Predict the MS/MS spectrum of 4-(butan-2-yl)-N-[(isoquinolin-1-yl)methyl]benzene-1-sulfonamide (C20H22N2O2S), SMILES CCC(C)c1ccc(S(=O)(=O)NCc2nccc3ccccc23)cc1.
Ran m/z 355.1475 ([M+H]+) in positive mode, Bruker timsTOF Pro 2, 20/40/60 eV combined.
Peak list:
x: [355.148, 142.066, 115.055, 157.077, 91.054, 130.066, 105.070, 156.069, 133.102, 128.058, 140.050, 129.058]
rel: [100, 63, 54, 33, 14, 11, 10, 9, 6, 4, 3, 3]
CCS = 190.3
